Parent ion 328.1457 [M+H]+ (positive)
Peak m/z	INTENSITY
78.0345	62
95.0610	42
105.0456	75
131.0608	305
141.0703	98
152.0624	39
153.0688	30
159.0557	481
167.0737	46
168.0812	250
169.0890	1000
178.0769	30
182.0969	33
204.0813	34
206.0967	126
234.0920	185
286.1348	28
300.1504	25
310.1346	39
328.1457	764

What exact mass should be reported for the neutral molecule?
327.1372
Anyone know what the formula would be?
C21H17N3O
Parent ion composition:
C21H18N3O+
Which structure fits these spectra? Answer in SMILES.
O=c1cc(CNc2ccc(-c3ccccc3)cc2)nc2ccccn12
MS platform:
Bruker timsTOF Pro 2
Collision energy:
stepped 20/40/60 eV
